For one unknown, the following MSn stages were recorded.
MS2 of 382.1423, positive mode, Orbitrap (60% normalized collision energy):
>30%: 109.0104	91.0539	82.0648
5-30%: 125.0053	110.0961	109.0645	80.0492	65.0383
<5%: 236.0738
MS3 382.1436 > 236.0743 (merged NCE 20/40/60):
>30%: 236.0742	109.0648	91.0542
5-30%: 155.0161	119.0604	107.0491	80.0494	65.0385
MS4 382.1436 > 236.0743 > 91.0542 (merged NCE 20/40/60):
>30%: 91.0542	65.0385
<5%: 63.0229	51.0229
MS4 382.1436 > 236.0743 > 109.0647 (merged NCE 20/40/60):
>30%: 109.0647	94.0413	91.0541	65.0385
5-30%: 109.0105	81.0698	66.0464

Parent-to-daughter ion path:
C17H24N3O5S+ -(C5H10N2O3)-> C12H14NO2S+ -(C5H7NO2S)-> C7H7+
C17H24N3O5S+ -(C5H10N2O3)-> C12H14NO2S+ -(C5H5NOS)-> C7H9O+
{"adduct": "[M+H]+", "formula": "C17H23N3O5S", "smiles": "COCc1ccccc1S(=O)(=O)N1CCC(C2(C)NC(=O)NC2=O)CC1"}
